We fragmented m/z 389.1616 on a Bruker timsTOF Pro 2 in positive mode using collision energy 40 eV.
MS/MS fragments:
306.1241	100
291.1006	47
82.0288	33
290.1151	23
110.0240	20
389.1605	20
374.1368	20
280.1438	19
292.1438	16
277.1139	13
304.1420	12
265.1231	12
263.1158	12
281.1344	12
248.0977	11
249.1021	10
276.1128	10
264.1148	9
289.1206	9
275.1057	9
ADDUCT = [M+H]+
FORMULA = C22H20N4O3
SMILES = COc1ccccc1-c1cc(NC(=O)c2cc(C)no2)n(-c2ccc(C)cc2)n1
NAME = N-[3-(2-methoxyphenyl)-1-(4-methylphenyl)-1H-pyrazol-5-yl]-3-methyl-1,2-oxazole-5-carboxamide
